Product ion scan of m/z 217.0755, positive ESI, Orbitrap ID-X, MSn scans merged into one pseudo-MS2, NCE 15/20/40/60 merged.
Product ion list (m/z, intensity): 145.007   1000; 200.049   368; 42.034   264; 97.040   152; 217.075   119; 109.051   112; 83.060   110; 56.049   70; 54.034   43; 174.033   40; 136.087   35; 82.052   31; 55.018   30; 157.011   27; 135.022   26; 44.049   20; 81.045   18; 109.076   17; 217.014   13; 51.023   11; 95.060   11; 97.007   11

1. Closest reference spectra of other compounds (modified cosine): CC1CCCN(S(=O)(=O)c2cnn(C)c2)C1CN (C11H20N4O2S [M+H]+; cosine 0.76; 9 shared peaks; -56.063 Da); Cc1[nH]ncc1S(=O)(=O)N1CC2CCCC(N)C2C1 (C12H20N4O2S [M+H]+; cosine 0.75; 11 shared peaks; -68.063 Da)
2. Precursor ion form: [M+H]+
3. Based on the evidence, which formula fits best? C7H12N4O2S
4. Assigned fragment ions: 200.049 C7H10N3O2S+; 174.033 C5H8N3O2S+; 145.007 C4H5N2O2S+; 83.060 C4H7N2+; 82.052 C4H6N2+; 56.049 C3H6N+; 54.034 C3H4N+; 42.034 C2H4N+
5. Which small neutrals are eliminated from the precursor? H3N (ammonia) to 200.049
6. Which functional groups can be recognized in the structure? primary amine; sulfonamide; pyrazole
7. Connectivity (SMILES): Cn1cc(S(=O)(=O)N2CC(N)C2)cn1
8. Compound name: 1-[(1-methyl-1H-pyrazol-4-yl)sulfonyl]azetidin-3-amine
